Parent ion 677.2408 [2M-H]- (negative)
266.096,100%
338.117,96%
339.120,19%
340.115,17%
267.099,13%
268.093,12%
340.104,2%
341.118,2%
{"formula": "C17H22ClNO4", "smiles": "Cc1cc(Cl)c(C(=O)N(CCC(=O)O)C2CCOCC2)cc1C", "name": "3-[1-(2-chloro-4,5-dimethylphenyl)-N-(oxan-4-yl)formamido]propanoic acid", "instrument": "Bruker timsTOF Pro 2", "collision_energy": "40 eV", "ccs": "252.8"}
